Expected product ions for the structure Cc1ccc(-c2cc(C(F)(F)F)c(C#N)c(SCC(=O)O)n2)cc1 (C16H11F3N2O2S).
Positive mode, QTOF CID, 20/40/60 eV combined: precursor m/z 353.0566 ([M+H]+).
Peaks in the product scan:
223.0333 | 6%
237.0488 | 7%
238.0563 | 16%
260.0497 | 9%
274.0705 | 7%
287.0451 | 10%
291.0202 | 9%
292.0278 | 23%
307.0517 | 100%
309.0542 | 11%
335.0466 | 25%
353.0572 | 27%
CCS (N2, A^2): 176.0
